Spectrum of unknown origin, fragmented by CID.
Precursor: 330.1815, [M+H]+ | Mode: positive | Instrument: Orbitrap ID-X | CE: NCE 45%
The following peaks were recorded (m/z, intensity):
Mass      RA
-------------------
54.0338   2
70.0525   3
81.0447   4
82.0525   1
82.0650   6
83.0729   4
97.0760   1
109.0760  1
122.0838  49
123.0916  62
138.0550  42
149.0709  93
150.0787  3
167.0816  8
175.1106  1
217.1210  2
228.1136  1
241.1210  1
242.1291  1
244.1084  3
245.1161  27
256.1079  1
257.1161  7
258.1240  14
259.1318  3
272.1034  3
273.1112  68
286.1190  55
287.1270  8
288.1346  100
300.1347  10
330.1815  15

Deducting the [M+H]+ adduct from the precursor gives 330.1815 - 1.0073 = 329.1742 Da.
How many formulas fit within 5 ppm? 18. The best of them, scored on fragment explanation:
C18H23N3O3 +0.9 ppm, 100%
C11H23N9OS -1.2 ppm, 90%
C16H25F2N3S +1.5 ppm, 65%
m/z 242.1291 -> C14H16N3O+ (from C18H23N3O3); no match within C11H23N9OS.
Top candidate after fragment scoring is C18H23N3O3 at +0.9 ppm with RDBE 9.
Major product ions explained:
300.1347 C16H18N3O3+, loss of C2H6
288.1346 C15H18N3O3+, loss of propene (C3H6)
286.1190 C15H16N3O3+, loss of C3H8
273.1112 C14H15N3O3+, loss of C4H9
258.1240 C14H16N3O2+, loss of C4H8O
149.0709 C8H9N2O+, loss of C10H15NO2
138.0550 C7H8NO2+, loss of C11H16N2O
123.0916 C7H11N2+, loss of C11H13NO3
122.0838 C7H10N2+, loss of C11H14NO3
Substructures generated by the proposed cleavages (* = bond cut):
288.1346 *Oc1cc(NC(=O)c2cnc3n2CCCC3)ccc1OC
286.1190 *Oc1cc(NC(=O)c2cnc3n2CCCC3)ccc1OC
273.1112 *c1ncc(C(=O)Nc2ccc(OC)c(OC(C)C)c2)n1*
149.0709 *C(=O)c1cnc2n1CCCC2
Structure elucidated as COc1ccc(NC(=O)c2cnc3n2CCCC3)cc1OC(C)C; its formula is C18H23N3O3.
